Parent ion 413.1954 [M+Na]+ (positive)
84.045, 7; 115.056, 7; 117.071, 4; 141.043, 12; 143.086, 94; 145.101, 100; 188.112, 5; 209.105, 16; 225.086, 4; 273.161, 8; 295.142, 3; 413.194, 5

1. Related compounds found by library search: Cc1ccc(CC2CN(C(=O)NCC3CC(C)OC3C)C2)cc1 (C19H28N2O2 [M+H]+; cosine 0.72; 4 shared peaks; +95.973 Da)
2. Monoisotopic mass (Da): 390.2056
3. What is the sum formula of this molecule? C23H26N4O2
4. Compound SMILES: Cc1ccc(CC2CN(C(=O)NCC(C)c3nc(-c4ccccc4)no3)C2)cc1
5. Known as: 3-[(4-methylphenyl)methyl]-N-[2-(3-phenyl-1,2,4-oxadiazol-5-yl)propyl]azetidine-1-carboxamide
6. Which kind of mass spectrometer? Bruker timsTOF Pro 2
7. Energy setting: 40 eV
8. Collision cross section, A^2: 201.4
